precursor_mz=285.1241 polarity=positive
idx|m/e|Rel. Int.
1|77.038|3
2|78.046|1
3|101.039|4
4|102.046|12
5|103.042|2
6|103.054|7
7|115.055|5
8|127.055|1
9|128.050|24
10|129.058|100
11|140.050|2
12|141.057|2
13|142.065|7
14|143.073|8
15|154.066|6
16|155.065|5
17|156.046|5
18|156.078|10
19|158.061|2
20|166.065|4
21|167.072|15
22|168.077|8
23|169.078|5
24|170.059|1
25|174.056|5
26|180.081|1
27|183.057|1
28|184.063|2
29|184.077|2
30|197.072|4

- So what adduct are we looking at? [M+H]+
- Give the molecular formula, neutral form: C16H16N2O3
- How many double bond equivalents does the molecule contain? 10
- Compound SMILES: CC(C(=O)O)N(C(=O)c1cccc2ccncc12)C1CC1
- Instrument: Bruker timsTOF Pro 2
- Which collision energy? 60 eV
- Collision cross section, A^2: 163.1
